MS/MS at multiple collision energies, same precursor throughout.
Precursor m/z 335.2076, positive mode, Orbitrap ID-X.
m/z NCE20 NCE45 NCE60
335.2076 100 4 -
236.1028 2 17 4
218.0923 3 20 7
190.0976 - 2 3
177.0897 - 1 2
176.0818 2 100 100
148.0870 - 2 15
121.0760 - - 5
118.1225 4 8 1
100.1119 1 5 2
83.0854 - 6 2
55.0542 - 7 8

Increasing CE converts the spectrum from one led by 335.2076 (C17H27N4O3+) to one led by 176.0818 (C9H10N3O+).
1. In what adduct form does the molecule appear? [M+H]+
2. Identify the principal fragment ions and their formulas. 218.0923 C11H12N3O2+, 176.0818 C9H10N3O+, 148.0870 C8H10N3+
3. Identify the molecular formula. C17H26N4O3
4. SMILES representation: CCC(C)C(CO)NC(=O)CCc1c(C)nc2cc(=O)[nH]n2c1C
